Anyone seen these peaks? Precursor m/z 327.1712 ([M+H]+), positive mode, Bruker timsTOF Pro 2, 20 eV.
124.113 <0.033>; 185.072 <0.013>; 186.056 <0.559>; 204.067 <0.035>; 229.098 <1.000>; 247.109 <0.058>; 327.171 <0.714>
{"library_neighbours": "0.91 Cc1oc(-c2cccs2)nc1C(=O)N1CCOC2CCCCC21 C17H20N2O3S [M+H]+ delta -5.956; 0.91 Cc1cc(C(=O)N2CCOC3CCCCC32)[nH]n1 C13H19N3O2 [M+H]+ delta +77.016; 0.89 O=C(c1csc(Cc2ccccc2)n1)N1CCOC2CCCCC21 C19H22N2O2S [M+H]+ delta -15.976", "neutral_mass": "326.1630", "formula": "C19H22N2O3", "fragments": "247.109 C13H15N2O3+; 229.098 C13H13N2O2+; 204.067 C11H10NO3+; 186.056 C11H8NO2+; 124.113 C8H14N+", "smiles": "Cc1oc(-c2ccccc2)nc1C(=O)N1CCOC2CCCCC21", "name": "4-(5-methyl-2-phenyl-1,3-oxazole-4-carbonyl)-octahydro-2H-1,4-benzoxazine"}
